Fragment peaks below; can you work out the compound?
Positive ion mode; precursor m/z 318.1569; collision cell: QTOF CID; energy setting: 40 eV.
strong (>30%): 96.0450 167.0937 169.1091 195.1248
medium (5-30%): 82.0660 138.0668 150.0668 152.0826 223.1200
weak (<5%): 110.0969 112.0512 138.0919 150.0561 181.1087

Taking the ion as [M+H]+, the neutral mass is 318.1569 - 1.0073 = 317.1496 Da.
Of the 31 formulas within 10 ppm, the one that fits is C15H19N5O3 (+2.6 ppm, RDBE 9).
With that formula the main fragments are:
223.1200 C10H15N4O2+, loss of C5H5NO
195.1248 C9H15N4O+, loss of C6H5NO2
169.1091 C7H13N4O+, loss of C8H7NO2
167.0937 C7H11N4O+, loss of C8H9NO2
152.0826 C7H10N3O+, loss of C8H10N2O2
150.0668 C7H8N3O+, loss of C8H12N2O2
138.0668 C6H8N3O+, loss of C9H12N2O2
96.0450 C5H6NO+, loss of C10H14N4O2
82.0660 C5H8N+, loss of C10H12N4O3
Substructure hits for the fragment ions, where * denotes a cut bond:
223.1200 *C(C)C(=O)N1CCC(c2nc(=O)[nH][nH]2)CC1
169.1091 *N1CCC(c2nc(=O)[nH][nH]2)CC1
167.0937 *N1CCC(c2nc(=O)[nH][nH]2)CC1
152.0826 *CCC(CC*)c1nc(=O)[nH][nH]1
Taken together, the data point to CC(Oc1cccnc1)C(=O)N1CCC(c2nc(=O)[nH][nH]2)CC1 (C15H19N5O3).
